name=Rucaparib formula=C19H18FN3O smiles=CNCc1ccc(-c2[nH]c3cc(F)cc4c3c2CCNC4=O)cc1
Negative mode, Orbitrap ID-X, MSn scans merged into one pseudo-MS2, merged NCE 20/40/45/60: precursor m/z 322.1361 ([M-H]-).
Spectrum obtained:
ions = [(41.9982, 106), (223.0794, 23), (234.0715, 49), (247.0793, 36), (248.0871, 24), (249.0949, 45), (276.0693, 36), (290.0850, 49), (291.0928, 86), (292.1004, 999), (322.1347, 604)]
